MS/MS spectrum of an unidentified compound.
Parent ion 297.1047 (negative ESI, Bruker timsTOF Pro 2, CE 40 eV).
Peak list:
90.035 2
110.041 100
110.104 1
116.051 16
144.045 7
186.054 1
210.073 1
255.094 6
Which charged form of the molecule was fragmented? [M-H]-. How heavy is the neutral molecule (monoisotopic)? 298.1118. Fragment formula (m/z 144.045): C9H6NO-. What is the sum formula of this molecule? C17H15FN2O2. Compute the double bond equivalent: 11. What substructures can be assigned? amide; benzene ring; aryl fluoride. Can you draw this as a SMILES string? CC(=O)N1c2ccccc2CC1C(=O)Nc1ccc(F)cc1.
